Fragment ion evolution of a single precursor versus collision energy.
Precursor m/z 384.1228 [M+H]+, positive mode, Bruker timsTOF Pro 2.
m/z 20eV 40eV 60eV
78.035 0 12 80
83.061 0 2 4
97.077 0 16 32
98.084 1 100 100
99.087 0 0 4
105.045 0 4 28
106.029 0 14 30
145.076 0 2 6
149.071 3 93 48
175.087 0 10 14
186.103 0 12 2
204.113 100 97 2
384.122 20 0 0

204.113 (C11H14N3O+) is most intense at low collision energy but is overtaken by 98.084 (C5H10N2+) at high collision energy.
{"fragments": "204.113 C11H14N3O+, 186.103 C11H12N3+, 175.087 C10H11N2O+, 149.071 C8H9N2O+, 106.029 C6H4NO+, 105.045 C6H5N2+, 98.084 C5H10N2+, 97.077 C5H9N2+", "formula": "C19H18ClN5O2", "name": "1-{[5-(2-chlorophenyl)-1,3,4-oxadiazol-2-yl]methyl}-4-(pyridine-2-carbonyl)piperazine", "smiles": "C(c1nnc(-c2ccccc2Cl)o1)N1CCN(C(=O)c2ccccn2)CC1"}
